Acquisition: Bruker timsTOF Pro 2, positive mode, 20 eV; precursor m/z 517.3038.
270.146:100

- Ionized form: [2M+Na]+
- Monoisotopic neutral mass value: 247.1572
- So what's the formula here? C15H21NO2
- Assign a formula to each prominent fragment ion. 270.146 C15H21NNaO2+
- rdbe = 6
